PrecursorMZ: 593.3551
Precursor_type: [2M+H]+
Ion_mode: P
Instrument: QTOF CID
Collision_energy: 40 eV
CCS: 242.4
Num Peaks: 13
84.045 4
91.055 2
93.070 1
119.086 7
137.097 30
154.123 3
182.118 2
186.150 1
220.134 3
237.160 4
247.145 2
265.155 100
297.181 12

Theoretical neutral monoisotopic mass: 296.1736. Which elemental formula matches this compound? C15H24N2O4. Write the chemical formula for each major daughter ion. 297.181 C15H25N2O4+; 265.155 C14H21N2O3+; 237.160 C13H21N2O2+; 154.123 C9H16NO+; 137.097 C9H13O+; 119.086 C9H11+; 84.045 C4H6NO+. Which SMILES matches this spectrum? COC(=O)CCC1NC(=O)C(CC2CCCC2)CNC1=O.
